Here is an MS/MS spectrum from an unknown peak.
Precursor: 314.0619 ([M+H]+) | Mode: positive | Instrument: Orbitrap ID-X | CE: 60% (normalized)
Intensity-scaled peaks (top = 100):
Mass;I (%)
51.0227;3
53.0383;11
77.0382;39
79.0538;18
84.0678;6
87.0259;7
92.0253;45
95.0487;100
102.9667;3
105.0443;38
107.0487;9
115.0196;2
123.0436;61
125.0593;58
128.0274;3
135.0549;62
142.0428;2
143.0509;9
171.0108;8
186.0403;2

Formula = C12H15N3O3S2
Smiles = COc1ccc(S(=O)(=O)Nc2nnc(C(C)C)s2)cc1
